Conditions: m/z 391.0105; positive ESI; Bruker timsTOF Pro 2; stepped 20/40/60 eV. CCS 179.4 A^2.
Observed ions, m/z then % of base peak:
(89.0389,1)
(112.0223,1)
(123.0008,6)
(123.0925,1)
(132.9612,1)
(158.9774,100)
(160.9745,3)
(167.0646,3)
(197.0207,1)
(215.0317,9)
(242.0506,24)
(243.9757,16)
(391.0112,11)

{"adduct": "[M+H]+", "fragments": "243.9757 C10H8Cl2NS+; 123.0008 C5H3N2S+", "formula": "C15H16Cl2N2O2S2", "rdbe": "8", "groups": "sulfonamide, benzene ring, piperidine, thiazole, aryl chloride", "smiles": "O=S(=O)(Cc1ccc(Cl)c(Cl)c1)N1CCCCC1c1nccs1"}
